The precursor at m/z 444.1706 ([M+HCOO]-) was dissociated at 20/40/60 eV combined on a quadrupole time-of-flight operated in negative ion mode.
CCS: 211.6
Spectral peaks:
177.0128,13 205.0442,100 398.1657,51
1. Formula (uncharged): C20H25N5O2S
2. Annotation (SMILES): Cc1nn(C)cc1C(C)NC(=O)CCn1cnc2sc3c(c2c1=O)CCCC3
